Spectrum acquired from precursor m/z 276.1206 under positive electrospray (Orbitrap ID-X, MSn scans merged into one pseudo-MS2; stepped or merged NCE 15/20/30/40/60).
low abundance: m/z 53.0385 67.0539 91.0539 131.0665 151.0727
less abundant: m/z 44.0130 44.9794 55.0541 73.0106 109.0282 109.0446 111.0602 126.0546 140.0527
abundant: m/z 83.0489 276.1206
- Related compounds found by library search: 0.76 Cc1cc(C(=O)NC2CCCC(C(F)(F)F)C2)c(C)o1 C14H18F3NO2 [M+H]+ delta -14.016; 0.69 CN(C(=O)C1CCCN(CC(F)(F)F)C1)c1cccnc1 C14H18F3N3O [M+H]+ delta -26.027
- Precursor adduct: [M+H]+
- MolecularFormula: C13H16F3NO2
- Label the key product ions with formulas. 151.0727 C7H10F3+; 126.0546 C6H8NO2+; 111.0602 C7H8F+; 109.0446 C7H6F+; 109.0282 C6H5O2+; 83.0489 C5H7O+; 55.0541 C4H7+; 44.0130 CH2NO+
- Enter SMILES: Cc1cc(C(=O)NC2CCC(C(F)(F)F)CC2)co1
